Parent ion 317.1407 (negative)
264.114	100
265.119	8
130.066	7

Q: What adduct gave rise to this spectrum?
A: [M-H]-
Q: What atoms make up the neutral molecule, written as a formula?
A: C19H18N4O
Q: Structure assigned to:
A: N-(2-cyanoethyl)-6-methyl-N-[(pyridin-3-yl)methyl]-1H-indole-2-carboxamide
Q: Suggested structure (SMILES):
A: Cc1ccc2cc(C(=O)N(CCC#N)Cc3cccnc3)[nH]c2c1
Q: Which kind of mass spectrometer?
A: Bruker timsTOF Pro 2
Q: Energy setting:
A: 20 eV
Q: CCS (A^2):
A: 189.5
